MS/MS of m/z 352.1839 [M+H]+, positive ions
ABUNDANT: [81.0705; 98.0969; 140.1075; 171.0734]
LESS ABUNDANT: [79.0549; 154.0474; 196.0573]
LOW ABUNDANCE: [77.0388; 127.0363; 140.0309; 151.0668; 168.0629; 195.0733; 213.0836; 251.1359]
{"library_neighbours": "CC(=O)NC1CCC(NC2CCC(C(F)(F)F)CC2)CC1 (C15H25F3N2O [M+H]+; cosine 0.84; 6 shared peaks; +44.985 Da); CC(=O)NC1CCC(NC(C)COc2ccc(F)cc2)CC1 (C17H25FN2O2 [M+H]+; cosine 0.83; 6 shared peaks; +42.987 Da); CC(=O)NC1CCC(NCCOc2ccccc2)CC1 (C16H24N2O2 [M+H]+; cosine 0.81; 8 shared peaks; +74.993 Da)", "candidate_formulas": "C18H23F2N3O2 (+2.2 ppm), C15H27ClF5N (+4.0 ppm), C16H31FNO2PS (-8.8 ppm), C17H31Cl2NO2 (+9.8 ppm); 42 CHNOPSFCl formulas within 10 ppm", "formula": "C18H23F2N3O2", "precursor_ion": "C18H24F2N3O2+", "groups": "amide, lactam, secondary amine, benzene ring, aryl fluoride", "smiles": "CC(=O)NC1CCC(NC2CC(=O)N(c3c(F)cccc3F)C2)CC1", "instrument": "Bruker timsTOF Pro 2", "collision_energy": "40 eV", "ccs": "190.2"}
